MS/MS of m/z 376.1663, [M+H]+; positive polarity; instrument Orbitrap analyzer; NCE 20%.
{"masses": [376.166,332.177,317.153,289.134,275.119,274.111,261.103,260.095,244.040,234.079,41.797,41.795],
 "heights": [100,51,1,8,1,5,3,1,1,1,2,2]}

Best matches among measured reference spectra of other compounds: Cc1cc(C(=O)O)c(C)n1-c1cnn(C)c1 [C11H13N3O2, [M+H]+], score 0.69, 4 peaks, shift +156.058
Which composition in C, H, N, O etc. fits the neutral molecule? C19H22FN3O4
Assign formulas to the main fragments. 332.177 C18H23FN3O2+, 289.134 C16H18FN2O2+, 274.111 C15H15FN2O2+
What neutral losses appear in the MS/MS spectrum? CO2 (carbon dioxide) to 332.177
Structural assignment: COc1c(N2CCNC(C)C2)c(F)cc2c(=O)c(C(=O)O)cn(C3CC3)c12
Compound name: Gatifloxacin
